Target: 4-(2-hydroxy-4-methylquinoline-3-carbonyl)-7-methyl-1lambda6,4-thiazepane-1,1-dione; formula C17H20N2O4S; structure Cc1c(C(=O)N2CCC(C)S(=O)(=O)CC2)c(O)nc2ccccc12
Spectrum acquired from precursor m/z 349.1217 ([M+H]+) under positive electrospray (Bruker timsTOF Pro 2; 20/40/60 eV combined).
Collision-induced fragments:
| m/z | rel. int. |
|---|---|
| 103.055 | 48 |
| 130.066 | 311 |
| 186.056 | 999 |
| 349.123 | 187 |
